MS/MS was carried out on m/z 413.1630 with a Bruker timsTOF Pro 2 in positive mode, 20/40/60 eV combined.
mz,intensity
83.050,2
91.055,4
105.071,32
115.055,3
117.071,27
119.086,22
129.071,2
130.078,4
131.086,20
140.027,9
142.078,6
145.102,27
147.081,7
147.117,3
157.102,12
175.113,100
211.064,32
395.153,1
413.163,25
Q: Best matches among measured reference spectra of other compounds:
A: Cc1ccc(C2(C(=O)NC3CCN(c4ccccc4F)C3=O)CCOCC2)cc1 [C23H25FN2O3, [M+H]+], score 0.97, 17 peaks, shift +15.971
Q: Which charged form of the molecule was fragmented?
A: [M+H]+
Q: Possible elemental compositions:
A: C23H25ClN2O3 (+0.9 ppm), C14H28ClF3N2O6 (-7.5 ppm), C11H22F6N8S (-8.5 ppm); 163 CHNOPSFCl formulas within 10 ppm
Q: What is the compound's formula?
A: C23H25ClN2O3
Q: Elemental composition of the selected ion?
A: C23H26ClN2O3+
Q: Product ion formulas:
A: 211.064 C10H12ClN2O+, 175.113 C12H15O+, 157.102 C12H13+, 145.102 C11H13+, 131.086 C10H11+, 119.086 C9H11+, 117.071 C9H9+, 105.071 C8H9+
Q: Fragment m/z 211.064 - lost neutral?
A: C13H14O2
Q: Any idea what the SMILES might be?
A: Cc1ccc(C2(C(=O)NC3CCN(c4cccc(Cl)c4)C3=O)CCOCC2)cc1
Q: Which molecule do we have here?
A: N-[1-(3-chlorophenyl)-2-oxopyrrolidin-3-yl]-4-(4-methylphenyl)oxane-4-carboxamide
